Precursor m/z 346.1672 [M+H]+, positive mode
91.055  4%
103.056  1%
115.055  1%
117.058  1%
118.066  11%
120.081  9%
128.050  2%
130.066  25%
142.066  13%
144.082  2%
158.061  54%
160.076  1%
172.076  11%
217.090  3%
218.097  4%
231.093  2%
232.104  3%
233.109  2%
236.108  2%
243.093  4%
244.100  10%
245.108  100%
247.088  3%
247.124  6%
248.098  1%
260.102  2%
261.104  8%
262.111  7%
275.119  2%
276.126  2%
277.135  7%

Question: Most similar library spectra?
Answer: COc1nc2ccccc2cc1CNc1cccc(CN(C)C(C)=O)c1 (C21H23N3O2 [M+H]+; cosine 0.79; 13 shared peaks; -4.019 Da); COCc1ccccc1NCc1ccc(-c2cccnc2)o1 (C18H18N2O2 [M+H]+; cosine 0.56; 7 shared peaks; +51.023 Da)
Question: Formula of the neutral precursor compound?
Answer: C20H19N5O
Question: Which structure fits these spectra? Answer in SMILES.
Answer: COc1nc2ccccc2cc1CNc1cccc(Cn2cnnc2)c1
Question: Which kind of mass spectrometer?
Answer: Bruker timsTOF Pro 2
Question: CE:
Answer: 40 eV
Question: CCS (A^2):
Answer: 173.7
